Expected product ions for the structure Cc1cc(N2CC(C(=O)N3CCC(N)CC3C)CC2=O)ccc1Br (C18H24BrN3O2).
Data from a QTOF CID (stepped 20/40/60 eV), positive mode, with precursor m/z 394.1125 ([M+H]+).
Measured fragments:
peaks <- data.frame(mz = c(98.0973, 118.0656, 119.0737, 137.0721, 144.0816, 155.0823, 168.9649, 173.0842, 195.9768, 197.1290, 197.9919, 224.0069, 252.0028, 377.0859, 394.1130),
  intensity = c(30, 4, 10, 3, 8, 6, 4, 4, 3, 59, 78, 5, 7, 16, 100))
Collision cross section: 191.3
